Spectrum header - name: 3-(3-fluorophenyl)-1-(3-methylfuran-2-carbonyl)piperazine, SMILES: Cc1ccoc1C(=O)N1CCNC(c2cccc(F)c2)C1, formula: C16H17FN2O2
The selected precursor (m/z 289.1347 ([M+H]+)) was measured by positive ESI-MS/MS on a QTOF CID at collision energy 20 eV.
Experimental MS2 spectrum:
strong: [152.071]
medium: [109.029,272.108,289.135]
weak: [246.093]
Ion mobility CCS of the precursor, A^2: 170.5
